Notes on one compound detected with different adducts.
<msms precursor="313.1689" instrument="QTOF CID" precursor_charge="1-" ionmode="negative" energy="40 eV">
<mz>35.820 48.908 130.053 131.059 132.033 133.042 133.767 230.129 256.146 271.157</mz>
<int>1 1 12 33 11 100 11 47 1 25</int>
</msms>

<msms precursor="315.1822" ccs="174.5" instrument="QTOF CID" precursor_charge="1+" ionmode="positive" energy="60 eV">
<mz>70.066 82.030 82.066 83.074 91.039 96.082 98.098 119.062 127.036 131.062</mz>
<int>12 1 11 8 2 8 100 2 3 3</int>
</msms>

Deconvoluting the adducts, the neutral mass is 314.1762 from 313.1689 as [M-H]-; 314.1749 from 315.1822 as [M+H]+.
Formula: C17H22N4O2
Fragments: from the [M+H]+ precursor, 98.098 C6H12N+, 96.082 C6H10N+, 83.074 C5H9N+, 82.066 C5H8N+, 70.066 C4H8N+
Smiles: c1ccc(NC2CCN(C)CC2)c(NC(=O)c2cc(C)no2)c1
